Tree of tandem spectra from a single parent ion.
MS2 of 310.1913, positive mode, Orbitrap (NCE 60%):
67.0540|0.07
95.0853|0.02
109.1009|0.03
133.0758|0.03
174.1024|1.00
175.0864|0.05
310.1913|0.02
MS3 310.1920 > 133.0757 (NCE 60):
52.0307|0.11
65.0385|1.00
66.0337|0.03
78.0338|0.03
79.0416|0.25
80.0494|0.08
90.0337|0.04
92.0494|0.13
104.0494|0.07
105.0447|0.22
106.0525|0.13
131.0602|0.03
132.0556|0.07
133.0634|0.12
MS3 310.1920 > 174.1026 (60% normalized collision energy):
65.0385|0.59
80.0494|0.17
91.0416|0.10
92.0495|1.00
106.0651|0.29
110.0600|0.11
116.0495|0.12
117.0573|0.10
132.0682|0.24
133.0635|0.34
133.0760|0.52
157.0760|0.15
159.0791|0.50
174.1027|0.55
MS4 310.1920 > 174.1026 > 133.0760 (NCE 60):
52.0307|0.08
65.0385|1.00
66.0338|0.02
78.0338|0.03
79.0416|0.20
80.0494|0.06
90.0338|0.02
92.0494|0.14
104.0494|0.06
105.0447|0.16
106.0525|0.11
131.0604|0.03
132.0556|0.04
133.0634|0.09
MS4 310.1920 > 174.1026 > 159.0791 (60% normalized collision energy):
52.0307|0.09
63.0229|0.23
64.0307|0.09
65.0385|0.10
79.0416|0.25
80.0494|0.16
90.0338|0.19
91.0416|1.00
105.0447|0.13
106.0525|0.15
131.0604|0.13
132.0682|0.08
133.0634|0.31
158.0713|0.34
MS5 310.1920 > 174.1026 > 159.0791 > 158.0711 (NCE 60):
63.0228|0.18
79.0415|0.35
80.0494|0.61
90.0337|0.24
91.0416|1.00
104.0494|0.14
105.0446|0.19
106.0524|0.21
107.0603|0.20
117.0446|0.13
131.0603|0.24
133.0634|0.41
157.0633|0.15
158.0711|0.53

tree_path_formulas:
C19H24N3O+ -(C9H12O)-> C10H12N3+ -(C2H3N)-> C8H9N2+
C19H24N3O+ -(C9H12O)-> C10H12N3+ -(CH3)-> C9H9N3+ -(H)-> C9H8N3+
1. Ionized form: [M+H]+
2. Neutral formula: C19H23N3O
3. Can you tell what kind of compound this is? Diazanaphthalenes / Benzodiazines
4. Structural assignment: Cc1nc2ccc(NC(=O)CC3CC4CCC3C4)cc2nc1C
5. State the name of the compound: 2-bicyclo[2.2.1]hept-2-yl-N-(2,3-dimethylquinoxalin-6-yl)acetamide
